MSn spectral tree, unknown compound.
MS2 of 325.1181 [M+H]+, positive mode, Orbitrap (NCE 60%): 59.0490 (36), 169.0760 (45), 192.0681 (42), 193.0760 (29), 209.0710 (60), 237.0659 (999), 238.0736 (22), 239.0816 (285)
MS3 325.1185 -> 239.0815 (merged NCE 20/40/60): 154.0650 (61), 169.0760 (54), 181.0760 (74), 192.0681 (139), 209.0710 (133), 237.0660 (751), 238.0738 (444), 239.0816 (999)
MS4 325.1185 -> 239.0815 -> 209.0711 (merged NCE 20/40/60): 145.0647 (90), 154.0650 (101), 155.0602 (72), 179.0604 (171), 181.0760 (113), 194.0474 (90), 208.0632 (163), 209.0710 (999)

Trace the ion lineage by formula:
C18H17N2O4+ -(C4H6O2)-> C14H11N2O2+ -(CH2O)-> C13H9N2O+
formula: C18H16N2O4
smiles: CC(C)(Oc1cc2c(cc1-c1cncc(C#N)c1)CCO2)C(=O)O
